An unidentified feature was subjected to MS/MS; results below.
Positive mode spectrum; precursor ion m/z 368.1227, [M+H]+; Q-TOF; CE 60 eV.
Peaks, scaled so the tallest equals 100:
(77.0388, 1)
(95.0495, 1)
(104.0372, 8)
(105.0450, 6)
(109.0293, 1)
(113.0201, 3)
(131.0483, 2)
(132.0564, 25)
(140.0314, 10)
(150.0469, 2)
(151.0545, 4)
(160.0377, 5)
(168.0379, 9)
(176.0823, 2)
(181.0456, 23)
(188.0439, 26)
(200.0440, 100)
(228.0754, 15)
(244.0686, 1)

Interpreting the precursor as [M+H]+ gives M = 368.1227 - 1.0073, i.e. 367.1154 Da.
103 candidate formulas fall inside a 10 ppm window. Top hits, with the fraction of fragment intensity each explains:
C12H14FN9O4 +0.4 ppm, 100%
C13H18N7O4P -1.0 ppm, 100%
C17H16F3N3O3 +2.9 ppm, 100%
C15H13N9O3 +3.5 ppm, 100%
Fragment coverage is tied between C17H16F3N3O3 and C15H13N9O3; the assignment is C17H16F3N3O3 (+2.9 ppm, RDBE 10).
Product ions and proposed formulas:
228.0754 C10H9F3N3+, loss of C7H8O3
200.0440 C8H5F3N3+, loss of C9H12O3
188.0439 C7H5F3N3+, loss of C10H12O3
The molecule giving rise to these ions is COc1ccc(OCC(O)Cn2nc(C(F)(F)F)c3cnccc32)cc1 (C17H16F3N3O3).
